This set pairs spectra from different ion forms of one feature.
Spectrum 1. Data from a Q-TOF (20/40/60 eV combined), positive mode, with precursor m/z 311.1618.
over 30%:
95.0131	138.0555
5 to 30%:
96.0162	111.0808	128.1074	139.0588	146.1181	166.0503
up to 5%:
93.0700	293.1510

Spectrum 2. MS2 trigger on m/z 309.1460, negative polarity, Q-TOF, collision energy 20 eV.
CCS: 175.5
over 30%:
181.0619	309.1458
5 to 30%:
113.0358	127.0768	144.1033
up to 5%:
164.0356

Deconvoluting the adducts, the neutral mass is 310.1545 from 311.1618 as [M+H]+; 310.1533 from 309.1460 as [M-H]-.
{"formula": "C15H22N2O5", "fragments": "from the [M-H]- precursor, 181.0619 C8H9N2O3-, 164.0356 C8H6NO3-, 144.1033 C7H14NO2-, 127.0768 C7H11O2-, 113.0358 C4H5N2O2-", "smiles": "CC(C)CC(CNC(=O)C(C)NC(=O)c1ccco1)C(=O)O"}
